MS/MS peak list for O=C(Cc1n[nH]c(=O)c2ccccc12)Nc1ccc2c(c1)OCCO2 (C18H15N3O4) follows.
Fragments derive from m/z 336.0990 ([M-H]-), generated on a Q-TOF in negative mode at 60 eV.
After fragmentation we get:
159.057 100 C9H7N2O-
102.035 9 C7H4N-
131.060 7 C8H7N2-
CCS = 185.9
